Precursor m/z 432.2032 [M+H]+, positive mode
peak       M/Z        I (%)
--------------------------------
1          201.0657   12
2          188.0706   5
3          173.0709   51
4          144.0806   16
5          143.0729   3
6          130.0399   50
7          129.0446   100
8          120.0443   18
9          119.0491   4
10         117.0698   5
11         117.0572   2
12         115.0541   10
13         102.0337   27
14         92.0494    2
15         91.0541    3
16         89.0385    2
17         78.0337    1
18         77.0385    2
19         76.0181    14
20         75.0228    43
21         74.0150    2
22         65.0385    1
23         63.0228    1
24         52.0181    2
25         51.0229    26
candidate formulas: C24H25N5O3 (+0.4 ppm), C20H30FNO8 (+0.9 ppm), C23H29NO7 (+3.5 ppm), C13H27F2N7O7 (+4.5 ppm); 60 CHNOPSFCl formulas within 5 ppm
formula: C24H25N5O3
diagnostic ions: 77.0385 = phenyl
name: (2S)-N-[2-(1H-indol-3-yl)ethyl]-2-[2-(4-oxoquinazolin-3-yl)propanoylamino]propanamide
smiles: CC(NC(=O)C(C)n1cnc2ccccc2c1=O)C(=O)NCCc1c[nH]c2ccccc12
instrument: Orbitrap ID-X, MSn scans merged into one pseudo-MS2
collision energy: NCE 20/30/40/60 merged
